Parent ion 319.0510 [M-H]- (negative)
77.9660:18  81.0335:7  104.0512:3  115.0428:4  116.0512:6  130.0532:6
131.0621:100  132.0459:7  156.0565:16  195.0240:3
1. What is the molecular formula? C13H12N4O4S
2. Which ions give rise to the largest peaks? 116.0512 C8H6N-, 115.0428 C8H5N-, 77.9660 NO2S-
3. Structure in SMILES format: Cc1cccc(S(=O)(=O)Nc2cc(C(=O)O)n(C)n2)c1C#N
4. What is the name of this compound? 3-(2-cyano-3-methylbenzenesulfonamido)-1-methyl-1H-pyrazole-5-carboxylic acid
5. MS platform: Bruker timsTOF Pro 2
6. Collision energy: 60 eV
7. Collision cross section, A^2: 169.6
